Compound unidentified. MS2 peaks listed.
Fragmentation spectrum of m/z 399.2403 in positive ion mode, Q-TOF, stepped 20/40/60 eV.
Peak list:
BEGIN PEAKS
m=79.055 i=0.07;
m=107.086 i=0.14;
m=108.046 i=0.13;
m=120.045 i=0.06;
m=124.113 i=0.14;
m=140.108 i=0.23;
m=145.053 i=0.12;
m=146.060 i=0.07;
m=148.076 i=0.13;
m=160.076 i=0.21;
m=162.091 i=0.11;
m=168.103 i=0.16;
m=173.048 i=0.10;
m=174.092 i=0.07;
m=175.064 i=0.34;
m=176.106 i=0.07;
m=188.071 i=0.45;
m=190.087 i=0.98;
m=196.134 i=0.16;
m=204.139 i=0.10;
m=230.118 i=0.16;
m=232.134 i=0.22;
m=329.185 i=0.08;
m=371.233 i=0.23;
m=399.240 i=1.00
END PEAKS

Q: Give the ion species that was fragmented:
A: [M+H]+
Q: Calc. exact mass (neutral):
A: 398.2318
Q: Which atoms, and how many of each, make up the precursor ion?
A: C22H31N4O3+
Q: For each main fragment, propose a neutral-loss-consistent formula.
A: 168.103 C9H14NO2+, 148.076 C9H10NO+, 140.108 C8H14NO+, 124.113 C8H14N+, 107.086 C8H11+
Q: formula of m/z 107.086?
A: C8H11+
Q: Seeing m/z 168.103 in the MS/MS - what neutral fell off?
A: C13H17N3O
Q: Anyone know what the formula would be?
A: C22H30N4O3
Q: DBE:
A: 10
Q: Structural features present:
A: amide; alcohol; benzene ring; piperidine
Q: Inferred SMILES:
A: CCc1c(C(=O)N2CC3CCCC(C2)C3O)nnn1-c1ccc(OC(C)C)cc1
